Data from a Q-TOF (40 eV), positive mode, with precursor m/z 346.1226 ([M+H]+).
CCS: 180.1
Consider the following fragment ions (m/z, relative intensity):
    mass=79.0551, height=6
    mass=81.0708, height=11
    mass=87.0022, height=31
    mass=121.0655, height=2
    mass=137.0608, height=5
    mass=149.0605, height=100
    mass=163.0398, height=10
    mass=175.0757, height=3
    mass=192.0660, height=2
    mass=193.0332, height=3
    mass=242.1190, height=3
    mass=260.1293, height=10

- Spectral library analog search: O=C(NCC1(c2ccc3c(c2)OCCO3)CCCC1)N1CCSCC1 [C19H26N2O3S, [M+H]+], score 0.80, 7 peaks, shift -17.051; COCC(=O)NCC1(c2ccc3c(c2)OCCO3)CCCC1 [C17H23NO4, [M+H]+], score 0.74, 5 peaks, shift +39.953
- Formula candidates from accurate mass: C17H19N3O3S (+1.8 ppm), C11H24ClN3O5S (+8.1 ppm), C12H23ClF2N3O2P (-9.1 ppm), C14H20F5NOS (-9.4 ppm); 71 CHNOPSFCl formulas within 10 ppm
- Which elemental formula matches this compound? C17H19N3O3S
- Peak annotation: 149.0605 C9H9O2+, 87.0022 C2H3N2S+, 81.0708 C6H9+
- Compound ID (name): N-{[1-(2,3-dihydro-1,4-benzodioxin-6-yl)cyclopentyl]methyl}-1,2,3-thiadiazole-5-carboxamide
- Suggested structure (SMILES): O=C(NCC1(c2ccc3c(c2)OCCO3)CCCC1)c1cnns1
